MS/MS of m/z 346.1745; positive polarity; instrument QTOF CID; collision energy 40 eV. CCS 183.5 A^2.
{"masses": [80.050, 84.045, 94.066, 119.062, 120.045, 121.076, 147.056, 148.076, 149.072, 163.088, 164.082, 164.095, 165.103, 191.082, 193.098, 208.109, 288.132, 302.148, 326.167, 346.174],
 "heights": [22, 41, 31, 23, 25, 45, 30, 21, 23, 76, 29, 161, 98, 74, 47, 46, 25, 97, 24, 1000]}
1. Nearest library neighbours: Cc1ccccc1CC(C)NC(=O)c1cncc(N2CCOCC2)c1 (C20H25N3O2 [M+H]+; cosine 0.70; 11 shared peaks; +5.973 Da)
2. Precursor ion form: [M+H]+
3. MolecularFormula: C16H22F3N3O2
4. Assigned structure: CCC(CNC(=O)c1cncc(N2CCOCC2)c1)CC(F)(F)F
